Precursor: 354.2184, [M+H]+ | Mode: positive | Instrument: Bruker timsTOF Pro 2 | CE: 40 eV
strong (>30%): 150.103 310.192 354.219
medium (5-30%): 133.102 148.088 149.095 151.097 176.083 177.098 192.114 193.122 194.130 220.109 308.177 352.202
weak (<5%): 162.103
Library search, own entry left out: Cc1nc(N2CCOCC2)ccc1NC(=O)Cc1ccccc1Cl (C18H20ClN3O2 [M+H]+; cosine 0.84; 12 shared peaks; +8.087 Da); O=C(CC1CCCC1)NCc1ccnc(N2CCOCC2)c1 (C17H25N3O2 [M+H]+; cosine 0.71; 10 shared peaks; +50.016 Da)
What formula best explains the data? C21H27N3O2
Q: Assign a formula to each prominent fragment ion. 310.192 C19H24N3O+, 194.130 C10H16N3O+, 176.083 C9H10N3O+, 150.103 C8H12N3+, 133.102 C10H13+
Translate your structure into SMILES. Cc1cc(C)c(CC(=O)Nc2ccc(N3CCOCC3)nc2C)c(C)c1
